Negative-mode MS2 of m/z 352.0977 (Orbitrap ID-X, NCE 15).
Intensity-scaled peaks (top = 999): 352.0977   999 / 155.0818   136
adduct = [M+Cl]-
formula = C15H16FN5O2
smiles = OC1(Cn2ccnn2)CCN(c2nc3c(F)cccc3o2)CC1
